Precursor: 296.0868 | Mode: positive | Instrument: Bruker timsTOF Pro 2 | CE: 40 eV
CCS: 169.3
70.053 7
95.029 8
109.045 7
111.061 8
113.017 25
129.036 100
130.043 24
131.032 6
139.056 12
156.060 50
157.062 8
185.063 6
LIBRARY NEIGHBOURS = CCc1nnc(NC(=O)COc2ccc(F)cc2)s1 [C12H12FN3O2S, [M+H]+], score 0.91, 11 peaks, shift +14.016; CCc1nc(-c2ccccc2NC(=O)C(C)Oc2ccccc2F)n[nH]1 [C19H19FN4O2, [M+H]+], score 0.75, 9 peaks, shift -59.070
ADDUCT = [M+H]+
NEUTRAL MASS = 295.0791
FORMULA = C13H14FN3O2S
PRECURSOR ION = C13H15FN3O2S+
FRAGMENTS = 139.056 C8H8FO+, 113.017 C4H5N2S+, 111.061 C7H8F+, 109.045 C7H6F+, 95.029 C6H4F+
GROUPS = amide, benzene ring, aryl fluoride
SMILES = CCc1nnc(NC(=O)C(C)Oc2ccc(F)cc2)s1
